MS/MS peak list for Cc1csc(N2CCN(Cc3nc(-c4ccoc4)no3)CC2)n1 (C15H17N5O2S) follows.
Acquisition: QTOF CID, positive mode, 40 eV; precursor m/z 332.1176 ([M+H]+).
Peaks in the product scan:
strong (>30%): 82.065 [C5H8N+] 115.033 [C4H7N2S+] 141.048 [C6H9N2S+]
medium (5-30%): 80.050 [C5H6N+] 127.032 [C5H7N2S+] 143.044 153.048 [C7H9N2S+] 167.064 [C8H11N2S+] 196.091 [C9H14N3S+]
weak (<5%): 67.042 [C4H5N+] 97.076 [C5H9N2+] 114.037 117.028 139.033 [C6H7N2S+] 155.051 165.048 [C8H9N2S+]
CCS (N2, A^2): 180.1
